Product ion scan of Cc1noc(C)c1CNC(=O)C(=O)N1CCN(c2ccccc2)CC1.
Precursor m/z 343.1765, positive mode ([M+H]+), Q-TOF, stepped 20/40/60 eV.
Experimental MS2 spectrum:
[110.0607, 999] = C6H8NO+|[68.0506, 239] = C4H6N+|[232.1091, 132] = C12H14N3O2+|[343.1771, 128] = C18H23N4O3+|[189.1032, 80] = C11H13N2O+|[234.1246, 74] = C12H16N3O2+|[159.0922, 46] = C10H11N2+|[160.0996, 32] = C10H12N2+
